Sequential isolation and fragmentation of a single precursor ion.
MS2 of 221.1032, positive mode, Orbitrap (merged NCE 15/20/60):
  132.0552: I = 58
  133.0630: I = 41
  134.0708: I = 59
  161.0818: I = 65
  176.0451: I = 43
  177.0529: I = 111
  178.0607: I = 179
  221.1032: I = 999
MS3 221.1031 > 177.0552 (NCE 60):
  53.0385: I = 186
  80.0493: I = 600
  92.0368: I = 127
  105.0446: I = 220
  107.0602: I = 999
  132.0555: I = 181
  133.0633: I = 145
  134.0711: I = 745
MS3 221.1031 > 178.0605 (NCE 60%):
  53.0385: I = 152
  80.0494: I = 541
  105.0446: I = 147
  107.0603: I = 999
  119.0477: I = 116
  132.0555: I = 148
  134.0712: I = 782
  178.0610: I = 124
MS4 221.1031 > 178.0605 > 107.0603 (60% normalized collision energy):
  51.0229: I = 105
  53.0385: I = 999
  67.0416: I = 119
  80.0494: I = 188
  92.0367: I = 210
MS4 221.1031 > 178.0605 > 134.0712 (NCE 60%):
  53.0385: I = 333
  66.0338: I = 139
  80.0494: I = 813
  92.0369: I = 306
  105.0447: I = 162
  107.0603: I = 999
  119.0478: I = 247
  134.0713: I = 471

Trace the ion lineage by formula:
C10H13N4O2+ -(C2H5N)-> C8H8N3O2+ -(CO2)-> C7H8N3+
Question: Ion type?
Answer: [M+H]+
Question: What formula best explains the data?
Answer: C10H12N4O2
Question: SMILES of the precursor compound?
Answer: CN(C)c1ncnc2c1cc(C(=O)O)n2C
Question: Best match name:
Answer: 4-(dimethylamino)-7-methyl-7H-pyrrolo[2,3-d]pyrimidine-6-carboxylic acid
